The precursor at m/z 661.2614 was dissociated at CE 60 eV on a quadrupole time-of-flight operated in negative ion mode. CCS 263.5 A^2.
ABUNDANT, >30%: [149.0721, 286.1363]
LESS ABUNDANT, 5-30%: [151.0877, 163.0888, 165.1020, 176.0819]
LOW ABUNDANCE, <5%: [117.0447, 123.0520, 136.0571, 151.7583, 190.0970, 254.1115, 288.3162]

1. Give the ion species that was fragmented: [2M-H]-
2. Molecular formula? C17H18FN3O3
3. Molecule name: 2-(4-fluorophenyl)-2-[2-(methoxymethyl)-5H,6H,7H,8H-pyrido[4,3-d]pyrimidin-6-yl]acetic acid
4. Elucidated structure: COCc1ncc2c(n1)CCN(C(C(=O)O)c1ccc(F)cc1)C2
